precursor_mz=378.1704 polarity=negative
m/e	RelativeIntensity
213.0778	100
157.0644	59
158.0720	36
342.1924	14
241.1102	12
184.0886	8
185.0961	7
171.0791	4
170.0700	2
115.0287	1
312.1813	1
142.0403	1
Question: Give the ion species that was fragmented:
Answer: [M+Cl]-
Question: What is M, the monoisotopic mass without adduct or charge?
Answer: 343.2008
Question: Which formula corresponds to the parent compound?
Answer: C18H25N5O2
Question: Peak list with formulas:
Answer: 342.1924 C18H24N5O2-, 213.0778 C11H9N4O-, 158.0720 C9H8N3-
Question: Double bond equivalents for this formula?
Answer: 9
Question: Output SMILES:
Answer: Cc1nc(-c2cccc(C(=O)NCC(C)N3CCOCC3C)c2)n[nH]1
Question: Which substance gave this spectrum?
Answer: 3-(5-methyl-1H-1,2,4-triazol-3-yl)-N-[2-(3-methylmorpholin-4-yl)propyl]benzamide
Question: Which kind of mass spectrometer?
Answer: Bruker timsTOF Pro 2
Question: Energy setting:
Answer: 60 eV
Question: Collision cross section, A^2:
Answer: 192.6
